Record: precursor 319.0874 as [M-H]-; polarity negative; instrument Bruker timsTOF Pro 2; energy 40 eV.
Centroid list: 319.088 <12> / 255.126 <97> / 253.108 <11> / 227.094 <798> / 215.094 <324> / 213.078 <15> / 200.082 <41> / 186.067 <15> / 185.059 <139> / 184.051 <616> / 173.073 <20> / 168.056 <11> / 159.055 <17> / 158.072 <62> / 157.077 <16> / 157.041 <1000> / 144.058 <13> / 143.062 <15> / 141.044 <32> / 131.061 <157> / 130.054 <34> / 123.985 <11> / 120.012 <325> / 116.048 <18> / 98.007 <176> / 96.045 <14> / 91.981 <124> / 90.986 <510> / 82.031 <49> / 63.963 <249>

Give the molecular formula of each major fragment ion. 227.094 C12H11N4O-; 215.094 C11H11N4O-; 184.051 C10H6N3O-; 120.012 C3H6NO2S-; 90.986 C2H3O2S-. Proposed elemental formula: C14H16N4O3S. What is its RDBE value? 9. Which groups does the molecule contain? amide, sulfonamide, benzene ring, pyrazole. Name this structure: 2-(1,1-dioxo-1lambda6,2-thiazolidin-2-yl)-N-(1-phenyl-1H-pyrazol-4-yl)acetamide. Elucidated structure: O=C(CN1CCCS1(=O)=O)Nc1cnn(-c2ccccc2)c1.
